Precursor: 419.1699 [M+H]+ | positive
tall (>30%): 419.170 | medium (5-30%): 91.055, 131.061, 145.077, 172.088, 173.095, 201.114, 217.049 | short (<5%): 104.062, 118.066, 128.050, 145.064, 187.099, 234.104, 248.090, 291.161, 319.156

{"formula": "C21H21F3N4O2", "smiles": "CC(c1ccc(-n2cncn2)cc1)N(C)C(=O)c1ccc(COCC(F)(F)F)cc1", "name": "N-methyl-N-{1-[4-(1H-1,2,4-triazol-1-yl)phenyl]ethyl}-4-[(2,2,2-trifluoroethoxy)methyl]benzamide", "instrument": "Bruker timsTOF Pro 2", "collision_energy": "stepped 20/40/60 eV", "ccs": "188.4"}
